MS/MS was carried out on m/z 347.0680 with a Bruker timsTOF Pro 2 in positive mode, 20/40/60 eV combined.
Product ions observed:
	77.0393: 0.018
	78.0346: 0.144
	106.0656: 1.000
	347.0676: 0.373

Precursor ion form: [M+H]+. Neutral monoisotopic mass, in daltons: 346.0599. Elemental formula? C14H13F3N2O3S. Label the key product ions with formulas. 106.0656 C7H8N+. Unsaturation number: 8. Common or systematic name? N-[1-(pyridin-2-yl)ethyl]-2-(trifluoromethoxy)benzene-1-sulfonamide. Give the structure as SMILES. c1cccc(OC(F)(F)F)c1S(=O)(=O)NC(C)c1ccccn1.
